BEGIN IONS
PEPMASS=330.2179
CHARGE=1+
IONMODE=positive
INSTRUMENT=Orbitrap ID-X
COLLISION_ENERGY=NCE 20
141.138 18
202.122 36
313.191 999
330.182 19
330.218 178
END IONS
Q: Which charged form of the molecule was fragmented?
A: [M+H]+
Q: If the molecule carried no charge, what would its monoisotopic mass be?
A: 329.2103
Q: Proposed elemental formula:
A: C19H27N3O2
Q: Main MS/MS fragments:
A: 313.191 C19H25N2O2+, 202.122 C13H16NO+
Q: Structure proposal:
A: NC(=O)N1CCCC(C(=O)N2CCCC(c3ccccc3)CC2)C1
